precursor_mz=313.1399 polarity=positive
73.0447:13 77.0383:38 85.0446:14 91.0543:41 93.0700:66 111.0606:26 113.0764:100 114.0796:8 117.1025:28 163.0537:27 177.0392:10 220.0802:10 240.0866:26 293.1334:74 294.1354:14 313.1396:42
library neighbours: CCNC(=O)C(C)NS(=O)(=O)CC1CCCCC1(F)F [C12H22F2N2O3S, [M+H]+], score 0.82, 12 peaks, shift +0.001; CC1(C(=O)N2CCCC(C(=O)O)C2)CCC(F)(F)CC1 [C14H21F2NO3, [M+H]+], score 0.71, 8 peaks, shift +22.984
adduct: [M+H]+
formula: C12H22F2N2O3S
smiles: CCNC(=O)C(C)NS(=O)(=O)CC1CCC(F)(F)CC1
instrument: Bruker timsTOF Pro 2
collision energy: 20/40/60 eV combined
ccs: 174.5
